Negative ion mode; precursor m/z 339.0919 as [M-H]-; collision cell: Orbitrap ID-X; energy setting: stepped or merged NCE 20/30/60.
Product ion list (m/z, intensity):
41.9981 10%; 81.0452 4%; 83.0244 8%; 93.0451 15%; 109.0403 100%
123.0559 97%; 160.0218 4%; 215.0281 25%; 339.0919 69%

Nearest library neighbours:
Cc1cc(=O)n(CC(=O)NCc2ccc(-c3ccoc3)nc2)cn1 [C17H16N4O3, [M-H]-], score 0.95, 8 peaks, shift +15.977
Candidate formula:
C17H16N4O2S
State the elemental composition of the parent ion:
C17H15N4O2S-
For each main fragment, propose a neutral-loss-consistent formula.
215.0281 C11H7N2OS-, 123.0559 C6H7N2O-, 109.0403 C5H5N2O-, 93.0451 C5H5N2-, 41.9981 CNO-
Structural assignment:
Cc1cc(=O)n(CC(=O)NCc2cccnc2-c2cccs2)cn1
